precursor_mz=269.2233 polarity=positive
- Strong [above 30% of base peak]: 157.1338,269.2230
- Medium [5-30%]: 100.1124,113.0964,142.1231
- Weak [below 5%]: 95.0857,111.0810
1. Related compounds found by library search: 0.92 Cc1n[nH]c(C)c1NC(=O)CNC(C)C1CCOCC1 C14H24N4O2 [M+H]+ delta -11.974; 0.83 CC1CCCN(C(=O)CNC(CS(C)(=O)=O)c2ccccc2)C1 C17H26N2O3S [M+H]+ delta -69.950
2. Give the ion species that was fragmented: [M+H]+
3. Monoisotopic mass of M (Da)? 268.2151
4. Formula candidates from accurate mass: C15H28N2O2 (+3.5 ppm), C8H25FN8O (+9.3 ppm), C10H26F2N6 (-10.0 ppm)
5. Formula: C15H28N2O2
6. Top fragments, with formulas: 157.1338 C8H17N2O+, 142.1231 C8H16NO+, 113.0964 C7H13O+
7. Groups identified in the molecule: amide, secondary amine, piperidine
8. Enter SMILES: CC1CCN(C(=O)CNC(C)C2CCOCC2)CC1
9. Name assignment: 1-(4-methylpiperidin-1-yl)-2-{[1-(oxan-4-yl)ethyl]amino}ethan-1-one
10. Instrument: Bruker timsTOF Pro 2
11. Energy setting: 20 eV
12. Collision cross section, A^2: 171.1
